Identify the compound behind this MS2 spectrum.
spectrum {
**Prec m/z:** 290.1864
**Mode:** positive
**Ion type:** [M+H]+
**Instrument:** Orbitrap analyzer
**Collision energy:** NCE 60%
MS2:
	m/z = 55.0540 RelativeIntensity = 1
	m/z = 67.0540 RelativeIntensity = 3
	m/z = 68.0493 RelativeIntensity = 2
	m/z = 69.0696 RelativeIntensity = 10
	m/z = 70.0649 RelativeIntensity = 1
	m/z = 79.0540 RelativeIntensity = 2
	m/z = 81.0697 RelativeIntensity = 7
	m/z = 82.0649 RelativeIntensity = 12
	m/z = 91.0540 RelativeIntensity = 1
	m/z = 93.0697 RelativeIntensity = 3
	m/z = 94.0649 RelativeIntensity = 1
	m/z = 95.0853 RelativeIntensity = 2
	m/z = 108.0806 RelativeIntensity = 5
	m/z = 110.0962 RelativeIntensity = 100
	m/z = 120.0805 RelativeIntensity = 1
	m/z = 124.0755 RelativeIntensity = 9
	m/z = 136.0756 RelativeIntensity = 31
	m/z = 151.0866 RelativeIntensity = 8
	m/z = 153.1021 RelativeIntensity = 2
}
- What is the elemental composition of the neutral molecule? C16H23N3O2
- Write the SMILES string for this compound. COc1cc(CCNC(=O)C23CCCC2NCC3)ccn1
